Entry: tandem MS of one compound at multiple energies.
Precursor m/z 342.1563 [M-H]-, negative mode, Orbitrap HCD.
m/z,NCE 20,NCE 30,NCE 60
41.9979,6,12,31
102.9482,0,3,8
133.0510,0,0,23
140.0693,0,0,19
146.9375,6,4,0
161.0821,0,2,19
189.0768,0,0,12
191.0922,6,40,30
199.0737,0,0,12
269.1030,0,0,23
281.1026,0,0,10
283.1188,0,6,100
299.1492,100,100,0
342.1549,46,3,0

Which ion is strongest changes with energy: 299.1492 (C16H19N4O2-) at the low end, 283.1188 (C15H15N4O2-) at the high end.
Determine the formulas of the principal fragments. 299.1492 C16H19N4O2-; 283.1188 C15H15N4O2-; 281.1026 C15H13N4O2-; 269.1030 C14H13N4O2-; 199.0737 C11H9N3O-; 191.0922 C9H11N4O-; 189.0768 C9H9N4O-; 161.0821 C8H9N4-
Elemental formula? C17H21N5O3
Give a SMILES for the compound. COc1ccc(C2C(C(N)=O)=C(C)Nc3nc(CCCO)nn32)cc1
